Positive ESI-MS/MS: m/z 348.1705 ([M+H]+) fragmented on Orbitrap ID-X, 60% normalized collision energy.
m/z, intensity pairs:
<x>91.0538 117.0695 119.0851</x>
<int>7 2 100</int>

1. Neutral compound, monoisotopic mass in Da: 347.1634
2. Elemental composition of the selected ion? C21H22N3O2+
3. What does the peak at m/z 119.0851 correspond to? C9H11+
4. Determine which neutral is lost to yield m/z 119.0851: C12H11N3O2
5. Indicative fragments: 91.0538 = benzyl/tropylium
6. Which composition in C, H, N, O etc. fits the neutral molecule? C21H21N3O2
7. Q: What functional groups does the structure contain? amide; benzene ring; pyridine
8. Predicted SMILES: c1(NC(=O)c2cccn(Cc3cc(C)ccc3C)c2=O)cccc(C)n1
